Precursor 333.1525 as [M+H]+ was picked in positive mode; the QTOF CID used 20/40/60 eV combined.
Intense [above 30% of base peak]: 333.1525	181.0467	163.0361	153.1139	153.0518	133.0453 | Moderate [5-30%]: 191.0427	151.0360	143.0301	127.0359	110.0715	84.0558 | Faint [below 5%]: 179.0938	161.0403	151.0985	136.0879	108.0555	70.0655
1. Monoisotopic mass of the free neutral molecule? 332.1449
2. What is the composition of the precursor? C17H19F2N4O+
3. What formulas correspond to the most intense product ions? 181.0467 C10H7F2O+, 163.0361 C10H5F2+, 153.1139 C7H13N4+, 153.0518 C9H7F2+, 151.0360 C9H5F2+, 133.0453 C9H6F+, 127.0359 C7H5F2+, 110.0715 C5H8N3+
4. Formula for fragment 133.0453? C9H6F+
5. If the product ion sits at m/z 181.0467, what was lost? C7H12N4
6. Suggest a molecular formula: C17H18F2N4O
7. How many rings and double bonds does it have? 10
8. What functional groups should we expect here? amide; aniline nitrogen; benzene ring; piperazine; imidazole; aryl fluoride
9. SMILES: O=C(C1CC1c1ccc(F)cc1F)N1CCN(c2ncc[nH]2)CC1
10. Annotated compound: rac-1-[(1R,2R)-2-(2,4-difluorophenyl)cyclopropanecarbonyl]-4-(1H-imidazol-2-yl)piperazine
